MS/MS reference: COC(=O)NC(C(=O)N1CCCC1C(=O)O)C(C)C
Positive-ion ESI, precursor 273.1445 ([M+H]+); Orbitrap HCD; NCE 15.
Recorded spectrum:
70.0650,0.051
116.0704,1.000
130.0861,0.311
158.0810,0.021
273.1442,0.046
